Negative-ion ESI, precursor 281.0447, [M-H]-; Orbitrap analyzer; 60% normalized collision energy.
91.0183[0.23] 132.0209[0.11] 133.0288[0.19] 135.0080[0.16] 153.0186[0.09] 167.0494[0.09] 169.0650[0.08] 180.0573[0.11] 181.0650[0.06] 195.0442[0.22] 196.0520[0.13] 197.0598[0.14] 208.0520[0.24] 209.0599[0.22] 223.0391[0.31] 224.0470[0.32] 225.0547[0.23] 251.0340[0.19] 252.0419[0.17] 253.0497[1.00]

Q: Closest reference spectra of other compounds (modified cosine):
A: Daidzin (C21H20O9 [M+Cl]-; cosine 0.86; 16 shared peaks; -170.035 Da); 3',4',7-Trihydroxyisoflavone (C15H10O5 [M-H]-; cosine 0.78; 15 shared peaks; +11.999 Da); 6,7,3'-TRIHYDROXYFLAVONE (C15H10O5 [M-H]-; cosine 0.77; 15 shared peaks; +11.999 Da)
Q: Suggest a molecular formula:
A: C16H10O5
Q: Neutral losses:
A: CO (carbon monoxide) to 253.0497
Q: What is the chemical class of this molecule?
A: Phenylpropanoids and polyketides > Isoflavonoids
Q: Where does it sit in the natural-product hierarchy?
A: Shikimates and Phenylpropanoids; Isoflavonoids
Q: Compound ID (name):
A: Pseudobaptigenin
Q: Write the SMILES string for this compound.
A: O=c1c(-c2ccc3c(c2)OCO3)coc2cc(O)ccc12
